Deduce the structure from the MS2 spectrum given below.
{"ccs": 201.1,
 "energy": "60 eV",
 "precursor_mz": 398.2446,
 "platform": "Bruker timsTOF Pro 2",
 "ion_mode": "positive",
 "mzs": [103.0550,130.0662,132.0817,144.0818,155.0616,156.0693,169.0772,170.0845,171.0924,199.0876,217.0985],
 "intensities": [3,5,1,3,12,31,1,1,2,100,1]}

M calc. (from [M+H]+): 398.2446 - 1.0073 = 397.2373 Da
Mass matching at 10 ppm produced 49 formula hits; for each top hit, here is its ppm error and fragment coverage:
C23H31N3O3 +2.0 ppm, 98%
C13H29F2N9O3 +3.0 ppm, 64%
C15H35N5O5S +3.6 ppm, 64%
C23H31N3O3 (+2.0 ppm, RDBE 10) gives the best fit to the product ions.
Product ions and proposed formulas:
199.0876 C12H11N2O+, loss of C11H21NO2
156.0693 C10H8N2+, loss of C13H24NO3
155.0616 C10H7N2+, loss of C13H25NO3
144.0818 C10H10N+, loss of C13H22N2O3
130.0662 C9H8N+, loss of C14H24N2O3
Q: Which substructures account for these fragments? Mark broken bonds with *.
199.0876 *C(=O)c1cc(C)n(-c2ccc(C)cc2)n1
Best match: C(OC1CCN(C(=O)c2cc(C)n(-c3ccc(C)cc3)n2)CC1)C1CCCCO1 [C23H31N3O3]
